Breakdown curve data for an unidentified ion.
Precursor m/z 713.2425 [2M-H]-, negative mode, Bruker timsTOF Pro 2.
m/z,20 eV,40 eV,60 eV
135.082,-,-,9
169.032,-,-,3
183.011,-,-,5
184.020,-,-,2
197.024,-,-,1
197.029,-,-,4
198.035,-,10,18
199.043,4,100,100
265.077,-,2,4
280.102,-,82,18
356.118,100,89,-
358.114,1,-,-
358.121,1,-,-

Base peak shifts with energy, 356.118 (C16H22NO6S-) first, then 199.043 (C9H11O3S-) at the top of the ramp.
Formula	C16H23NO6S
Smiles	COCC1(C(=O)O)CCCN1S(=O)(=O)c1ccc(OC)c(C)c1C
